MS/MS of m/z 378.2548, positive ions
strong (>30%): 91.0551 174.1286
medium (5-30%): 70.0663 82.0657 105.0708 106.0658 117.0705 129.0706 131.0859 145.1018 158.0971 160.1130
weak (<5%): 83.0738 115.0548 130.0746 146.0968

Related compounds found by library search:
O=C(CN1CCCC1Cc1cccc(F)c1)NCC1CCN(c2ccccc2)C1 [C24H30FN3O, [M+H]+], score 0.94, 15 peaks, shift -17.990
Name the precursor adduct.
[M+H]+
Elemental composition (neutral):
C24H31N3O
Write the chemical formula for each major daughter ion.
174.1286 C12H16N+; 160.1130 C11H14N+; 158.0971 C11H12N+; 131.0859 C10H11+; 129.0706 C10H9+; 105.0708 C8H9+; 91.0551 C7H7+; 82.0657 C5H8N+
Structural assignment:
c1cccc(CC2CCCN2CC(=O)NCC2CCN(c3ccccc3)C2)c1
Compound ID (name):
2-(2-benzylpyrrolidin-1-yl)-N-[(1-phenylpyrrolidin-3-yl)methyl]acetamide
Instrument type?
Bruker timsTOF Pro 2
CE:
60 eV
Collision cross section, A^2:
190.0
